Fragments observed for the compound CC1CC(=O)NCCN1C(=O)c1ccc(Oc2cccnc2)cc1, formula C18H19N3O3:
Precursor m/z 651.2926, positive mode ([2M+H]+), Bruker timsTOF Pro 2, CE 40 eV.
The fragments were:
Mz:198.054 intensity:999 id:C12H8NO2+ / Mz:111.092 intensity:214 id:C6H11N2+ / Mz:112.101 intensity:67 id:C6H12N2+ / Mz:216.065 intensity:30 id:C12H10NO3+
